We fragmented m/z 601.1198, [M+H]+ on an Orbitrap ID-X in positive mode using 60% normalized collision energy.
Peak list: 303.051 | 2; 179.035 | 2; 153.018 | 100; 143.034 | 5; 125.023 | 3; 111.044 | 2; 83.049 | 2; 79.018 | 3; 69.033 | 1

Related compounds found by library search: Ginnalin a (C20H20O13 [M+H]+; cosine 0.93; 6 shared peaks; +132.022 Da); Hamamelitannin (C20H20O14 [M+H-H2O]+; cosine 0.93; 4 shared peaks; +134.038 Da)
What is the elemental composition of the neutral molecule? C28H24O15
Which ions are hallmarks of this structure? 153.018 = flavonoid A-ring RDA ion (1,3A+)
Identify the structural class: Flavonoid glycosides
Proposed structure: CC1OC(Oc2c(-c3ccc(O)c(O)c3)oc3cc(O)cc(O)c3c2=O)C(OC(=O)c2cc(O)c(O)c(O)c2)C(O)C1O
Structure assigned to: 2''-O-Galloylquercitrin
